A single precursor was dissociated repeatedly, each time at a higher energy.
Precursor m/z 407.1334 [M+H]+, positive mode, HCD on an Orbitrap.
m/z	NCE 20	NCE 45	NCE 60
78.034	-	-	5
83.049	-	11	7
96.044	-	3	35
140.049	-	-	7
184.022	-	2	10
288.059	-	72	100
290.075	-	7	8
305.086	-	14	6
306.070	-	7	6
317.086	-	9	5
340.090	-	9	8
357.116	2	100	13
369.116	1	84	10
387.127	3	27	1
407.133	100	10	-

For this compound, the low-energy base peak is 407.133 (C22H20FN4OS+) and the high-energy base peak is 288.059 (C17H10N3S+).
1. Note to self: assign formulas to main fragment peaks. 387.127 C22H19N4OS+, 369.116 C22H17N4S+, 357.116 C21H17N4S+, 305.086 C17H13N4S+, 288.059 C17H10N3S+, 96.044 C5H6NO+, 83.049 C5H7O+
2. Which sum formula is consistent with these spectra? C22H19FN4OS
3. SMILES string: OCC1(F)CCN(c2nc(-c3ccccn3)nc3scc(-c4ccccc4)c23)C1
